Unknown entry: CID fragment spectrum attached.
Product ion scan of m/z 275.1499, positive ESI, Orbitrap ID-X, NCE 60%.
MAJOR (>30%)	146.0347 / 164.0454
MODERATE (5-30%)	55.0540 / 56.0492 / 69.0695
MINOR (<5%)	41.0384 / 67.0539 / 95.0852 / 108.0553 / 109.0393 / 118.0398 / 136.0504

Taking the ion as [M+H]+, the neutral mass is 275.1499 - 1.0073 = 274.1426 Da.
Against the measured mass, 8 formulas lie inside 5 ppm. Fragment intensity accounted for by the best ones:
C14H26OS2 +0.4 ppm, 16%
C14H18N4O2 -1.3 ppm, 100%
C9H19ClN8 +1.8 ppm, 75%
C13H22O6 +3.6 ppm, 16%
C9H21F3N4S -4.7 ppm, 35%
C14H18N4O2 explains the most fragment signal, so it is taken as the formula (-1.3 ppm, 8 rings plus double bonds).
Fragment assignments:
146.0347 C7H4N3O+, loss of C7H15NO
95.0852 C7H11+, loss of C7H8N4O2
69.0695 C5H9+, loss of C9H10N4O2
67.0539 C5H7+, loss of C9H12N4O2
56.0492 C3H6N+, loss of C11H13N3O2
55.0540 C4H7+, loss of C10H12N4O2
ID: CC1(C)CC(NC(=O)c2cnn3cccnc23)CCO1  FORMULA: C14H18N4O2
